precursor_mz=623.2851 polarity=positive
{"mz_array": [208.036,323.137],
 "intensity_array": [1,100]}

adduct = [2M+Na]+
formula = C17H20N2O3
rdbe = 9
instrument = Bruker timsTOF Pro 2
collision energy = stepped 20/40/60 eV
ccs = 231.3
